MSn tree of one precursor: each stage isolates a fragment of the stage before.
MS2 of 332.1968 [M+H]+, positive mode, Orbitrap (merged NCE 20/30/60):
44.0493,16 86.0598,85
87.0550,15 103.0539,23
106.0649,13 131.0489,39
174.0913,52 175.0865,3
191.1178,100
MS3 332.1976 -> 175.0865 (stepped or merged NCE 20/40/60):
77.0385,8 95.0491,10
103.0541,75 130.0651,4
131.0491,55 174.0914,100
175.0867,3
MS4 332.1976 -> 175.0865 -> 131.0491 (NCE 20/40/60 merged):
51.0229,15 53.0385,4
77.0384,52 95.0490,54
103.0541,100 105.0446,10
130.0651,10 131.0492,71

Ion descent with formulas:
C18H26N3O3+ -(C8H15NO2)-> C10H11N2O+ -(CH4N2)-> C9H7O+
{"formula": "C18H25N3O3", "smiles": "O=C1CC(c2ccccc2)N(C(=O)NC2CCC(O)CC2)CCN1"}
